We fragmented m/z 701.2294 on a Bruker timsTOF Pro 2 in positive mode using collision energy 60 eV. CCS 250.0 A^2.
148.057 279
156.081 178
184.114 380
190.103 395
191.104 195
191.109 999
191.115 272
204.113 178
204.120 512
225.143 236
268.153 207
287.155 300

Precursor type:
[2M+H]+
Elemental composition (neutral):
C17H19FN2O3S
Which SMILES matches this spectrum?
c1ccc2c(c1F)N(S(=O)(=O)Cc1cc(C)on1)CC21CCCC1
